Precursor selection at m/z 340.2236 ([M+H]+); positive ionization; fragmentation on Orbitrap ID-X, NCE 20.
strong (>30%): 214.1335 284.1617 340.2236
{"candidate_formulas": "C15H31F2N3OS (+2.2 ppm), C18H25N7 (-2.4 ppm), C11H30N7O3P (+4.6 ppm); 12 CHNOPSFCl formulas within 5 ppm", "formula": "C18H25N7", "groups": "benzene ring; pyrazole", "smiles": "Cc1ccc(C)c(-n2ncc(NCc3nnnn3C(C)(C)C)c2C)c1"}
